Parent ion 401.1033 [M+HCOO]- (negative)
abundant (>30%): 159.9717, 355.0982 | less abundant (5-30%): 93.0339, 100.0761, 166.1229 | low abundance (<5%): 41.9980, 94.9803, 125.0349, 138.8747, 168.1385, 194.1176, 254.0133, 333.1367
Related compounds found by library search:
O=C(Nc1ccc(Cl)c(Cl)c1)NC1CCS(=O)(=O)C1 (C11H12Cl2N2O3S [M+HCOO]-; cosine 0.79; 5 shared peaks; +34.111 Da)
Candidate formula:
C17H22Cl2N2O2
Product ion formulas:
355.0982 C17H21Cl2N2O2-, 159.9717 C6H4Cl2N-, 100.0761 C5H10NO-
Which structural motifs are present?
amide; benzene ring; piperidine; aryl chloride
Compound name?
N-(3,4-dichlorophenyl)-1-(2,2-dimethylpropanoyl)piperidine-4-carboxamide
What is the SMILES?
CC(C)(C)C(=O)N1CCC(C(=O)Nc2ccc(Cl)c(Cl)c2)CC1
MS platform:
Orbitrap ID-X
Collision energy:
NCE 15/20/60 merged
